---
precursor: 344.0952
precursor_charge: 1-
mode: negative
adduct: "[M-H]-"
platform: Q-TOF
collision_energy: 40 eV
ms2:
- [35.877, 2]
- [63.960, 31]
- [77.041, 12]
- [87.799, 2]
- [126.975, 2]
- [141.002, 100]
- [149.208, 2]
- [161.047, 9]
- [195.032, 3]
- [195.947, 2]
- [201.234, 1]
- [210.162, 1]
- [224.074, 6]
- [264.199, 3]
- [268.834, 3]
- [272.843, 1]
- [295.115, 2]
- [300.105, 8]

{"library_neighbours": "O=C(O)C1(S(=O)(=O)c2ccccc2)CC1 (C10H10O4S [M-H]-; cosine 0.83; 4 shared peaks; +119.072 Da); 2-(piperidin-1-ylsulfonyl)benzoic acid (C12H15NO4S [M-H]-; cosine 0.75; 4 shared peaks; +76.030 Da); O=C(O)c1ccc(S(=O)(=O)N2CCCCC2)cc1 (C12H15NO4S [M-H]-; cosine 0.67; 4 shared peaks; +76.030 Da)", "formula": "C18H19NO4S", "fragments": "300.105 C17H18NO2S-; 141.002 C6H5O2S-; 77.041 C6H5-", "smiles": "O=C(O)C1(c2ccccc2)CCN(S(=O)(=O)c2ccccc2)CC1"}
